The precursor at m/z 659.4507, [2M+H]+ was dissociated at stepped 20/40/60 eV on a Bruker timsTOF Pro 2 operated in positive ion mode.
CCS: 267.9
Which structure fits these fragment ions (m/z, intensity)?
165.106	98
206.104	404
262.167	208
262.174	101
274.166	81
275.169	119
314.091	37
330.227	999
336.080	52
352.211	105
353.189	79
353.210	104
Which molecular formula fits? C18H27N5O. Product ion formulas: 330.227 C18H28N5O+, 274.166 C14H20N5O+, 262.167 C13H20N5O+, 206.104 C9H12N5O+. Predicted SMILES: Cc1c(NC(=O)c2cnn(C(C)(C)C)c2C)cnn1C1CCCC1.
